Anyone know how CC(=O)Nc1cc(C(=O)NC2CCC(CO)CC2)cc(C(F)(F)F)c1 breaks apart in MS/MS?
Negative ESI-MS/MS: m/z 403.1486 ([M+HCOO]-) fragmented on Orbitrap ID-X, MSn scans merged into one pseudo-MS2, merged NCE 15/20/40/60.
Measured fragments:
160.038 [1.00] 357.143 [0.46] 202.048 [0.35] 120.026 [0.18] 315.133 [0.13] 41.998 [0.13] 203.044 [0.11] 100.019 [0.06]
68.996 [0.04] 140.032 [0.03] 74.004 [0.03] 50.003 [0.02]
